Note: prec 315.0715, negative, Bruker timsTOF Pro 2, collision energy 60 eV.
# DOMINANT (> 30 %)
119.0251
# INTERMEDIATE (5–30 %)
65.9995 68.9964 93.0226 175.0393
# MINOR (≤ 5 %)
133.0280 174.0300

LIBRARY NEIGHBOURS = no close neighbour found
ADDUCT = [M-H]-
NEUTRAL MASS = 316.0783
CANDIDATE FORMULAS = C12H11F3N4O3 (+1.4 ppm), C9H13ClN8O3 (-3.6 ppm), C7H12ClF3N8O (+4.1 ppm); 66 CHNOPSFCl formulas within 10 ppm
FORMULA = C12H11F3N4O3
FRAGMENTS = 174.0300 C8H4N3O2-; 68.9964 CF3-
GROUPS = amide; methoxy; pyridine; trifluoromethyl
SMILES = COc1ccc(-c2noc(CC(=O)NCC(F)(F)F)n2)cn1
